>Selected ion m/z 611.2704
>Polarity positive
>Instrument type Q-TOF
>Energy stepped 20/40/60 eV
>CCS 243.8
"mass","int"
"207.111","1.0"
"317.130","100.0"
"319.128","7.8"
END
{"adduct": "[2M+Na]+", "formula": "C15H22N2O2S", "smiles": "CC(NC(=O)CN1CCCCCCC1=O)c1cccs1"}
